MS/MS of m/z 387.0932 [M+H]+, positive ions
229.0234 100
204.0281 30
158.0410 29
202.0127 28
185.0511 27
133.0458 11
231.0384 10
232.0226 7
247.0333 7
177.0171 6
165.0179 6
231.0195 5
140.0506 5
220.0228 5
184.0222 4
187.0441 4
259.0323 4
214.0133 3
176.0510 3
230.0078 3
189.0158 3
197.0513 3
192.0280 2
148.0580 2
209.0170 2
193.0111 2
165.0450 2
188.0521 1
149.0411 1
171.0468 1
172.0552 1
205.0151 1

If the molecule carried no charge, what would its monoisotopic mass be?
386.0849
Molecular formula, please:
C18H15FN4O3S
Annotated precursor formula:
C18H16FN4O3S+
Substructures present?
amide; imide; urea; benzene ring; thiophene; pyrimidine; aryl fluoride
Proposed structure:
C=CCNC(=O)NC(=O)COc1ncnc2scc(-c3ccc(F)cc3)c12
Compound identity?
1-(2-{[5-(4-fluorophenyl)thieno[2,3-d]pyrimidin-4-yl]oxy}acetyl)-3-(prop-2-en-1-yl)urea
MS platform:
Bruker timsTOF Pro 2
Which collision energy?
60 eV
CCS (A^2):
186.2
